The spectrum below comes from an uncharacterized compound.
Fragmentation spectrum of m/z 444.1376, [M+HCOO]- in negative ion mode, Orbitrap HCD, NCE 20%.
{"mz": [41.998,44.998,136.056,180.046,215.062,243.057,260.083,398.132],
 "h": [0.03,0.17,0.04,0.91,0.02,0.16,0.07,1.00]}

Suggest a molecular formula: C21H19F2N3O3
Candidate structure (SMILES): O=C(NCc1ccc(Oc2cccnc2)c(F)c1)NCC(O)c1ccc(F)cc1
